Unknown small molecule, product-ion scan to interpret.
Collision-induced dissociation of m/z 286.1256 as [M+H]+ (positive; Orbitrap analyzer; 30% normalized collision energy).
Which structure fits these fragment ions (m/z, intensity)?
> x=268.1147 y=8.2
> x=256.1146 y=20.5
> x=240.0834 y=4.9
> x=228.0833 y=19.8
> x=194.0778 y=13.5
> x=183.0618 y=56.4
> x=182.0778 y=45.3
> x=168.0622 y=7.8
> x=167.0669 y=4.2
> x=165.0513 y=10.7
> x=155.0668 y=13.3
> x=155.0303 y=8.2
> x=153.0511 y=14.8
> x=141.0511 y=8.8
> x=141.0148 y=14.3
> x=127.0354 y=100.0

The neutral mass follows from [M+H]+ as 286.1256 - 1.0073 = 285.1183 Da.
Considering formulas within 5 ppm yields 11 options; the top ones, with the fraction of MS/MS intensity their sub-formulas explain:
C7H17F2N7OS 0.0 ppm, 4%
C9H15N7O4 -0.8 ppm, 0%
C9H23N3O3S2 +0.8 ppm, 55%
C14H17F2NO3 +2.4 ppm, 100%
C8H19N3O8 +3.9 ppm, 89%
Preferred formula C14H17F2NO3 -- +2.4 ppm, RDBE 6, strongest fragment support.
Proposed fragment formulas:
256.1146 C13H16F2NO2+, loss of formaldehyde (CH2O)
228.0833 C11H12F2NO2+, loss of C3H6O
183.0618 C10H9F2O+, loss of C4H9NO2
182.0778 C10H10F2N+, loss of C4H8O3
127.0354 C7H5F2+, loss of C7H13NO3
Substructures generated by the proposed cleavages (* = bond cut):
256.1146 *CC(NCC(=O)OCC)C(*)c1ccc(F)c(F)c1
183.0618 *C1CCOC1c1ccc(F)c(F)c1
127.0354 *C(*)c1ccc(F)c(F)c1
What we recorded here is rac-ethyl 2-{[(2R,3S)-2-(3,4-difluorophenyl)oxolan-3-yl]amino}acetate, with formula C14H17F2NO3 and SMILES C1(NCC(=O)OCC)CCOC1c1ccc(F)c(F)c1.
